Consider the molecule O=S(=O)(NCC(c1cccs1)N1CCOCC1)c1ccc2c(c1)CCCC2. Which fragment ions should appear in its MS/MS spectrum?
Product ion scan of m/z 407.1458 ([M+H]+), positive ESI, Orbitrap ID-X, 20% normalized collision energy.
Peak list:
88.075:265 C4H10NO+ / 124.021:107 C6H6NS+ / 125.029:781 C6H7NS+ / 140.016:126 C6H6NOS+ / 195.047:103 C10H11O2S+ / 320.077:1000 C16H18NO2S2+ / 407.145:257 C20H27N2O3S2+
